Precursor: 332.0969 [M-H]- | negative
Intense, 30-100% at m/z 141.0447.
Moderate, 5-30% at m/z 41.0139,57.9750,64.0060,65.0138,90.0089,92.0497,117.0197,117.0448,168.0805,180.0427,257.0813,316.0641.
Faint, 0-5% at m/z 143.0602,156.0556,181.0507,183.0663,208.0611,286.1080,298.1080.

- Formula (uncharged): C18H15N5S
- Which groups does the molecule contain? aniline nitrogen; thioether; benzene ring; pyrazole; pyrimidine
- Which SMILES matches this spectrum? CSc1nc(Nc2ccccc2)c2cnn(-c3ccccc3)c2n1
- Instrument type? Orbitrap ID-X
- Collision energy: NCE 60
